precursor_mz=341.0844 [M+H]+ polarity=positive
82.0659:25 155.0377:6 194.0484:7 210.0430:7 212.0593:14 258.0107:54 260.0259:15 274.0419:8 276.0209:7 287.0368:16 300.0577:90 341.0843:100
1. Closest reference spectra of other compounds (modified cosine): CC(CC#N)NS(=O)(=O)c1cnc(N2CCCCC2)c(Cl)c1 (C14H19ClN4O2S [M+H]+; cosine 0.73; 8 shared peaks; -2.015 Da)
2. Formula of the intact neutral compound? C14H17ClN4O2S
3. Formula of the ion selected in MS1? C14H18ClN4O2S+
4. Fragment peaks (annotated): 300.0577 C12H15ClN3O2S+; 287.0368 C10H12ClN4O2S+; 274.0419 C10H13ClN3O2S+; 260.0259 C9H11ClN3O2S+; 258.0107 C9H9ClN3O2S+; 155.0377 C7H8ClN2+; 82.0659 C5H8N+
5. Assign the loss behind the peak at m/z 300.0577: C2H3N
6. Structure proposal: CC(CC#N)NS(=O)(=O)c1cnc(N2CC=CCC2)c(Cl)c1
7. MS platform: Bruker timsTOF Pro 2
8. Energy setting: 20 eV
9. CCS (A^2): 179.3
